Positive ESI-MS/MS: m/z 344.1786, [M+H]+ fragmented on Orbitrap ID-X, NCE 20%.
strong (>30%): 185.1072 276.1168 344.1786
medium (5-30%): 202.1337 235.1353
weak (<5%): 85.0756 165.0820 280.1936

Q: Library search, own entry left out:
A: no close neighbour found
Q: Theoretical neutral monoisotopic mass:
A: 343.1718
Q: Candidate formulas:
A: C19H25N3OS (-1.5 ppm), C13H24F3N3O4 (-1.7 ppm), C20H26NO2P (+3.5 ppm); 21 CHNOPSFCl formulas within 5 ppm
Q: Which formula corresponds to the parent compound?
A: C19H25N3OS
Q: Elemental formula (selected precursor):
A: C19H26N3OS+
Q: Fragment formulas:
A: 276.1168 C14H18N3OS+; 202.1337 C12H16N3+; 185.1072 C12H13N2+
Q: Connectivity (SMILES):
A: Cn1cc(-c2ccc(CCNC(=O)CSC3CCCC3)cc2)cn1
Q: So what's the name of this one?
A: 2-(cyclopentylsulfanyl)-N-{2-[4-(1-methyl-1H-pyrazol-4-yl)phenyl]ethyl}acetamide
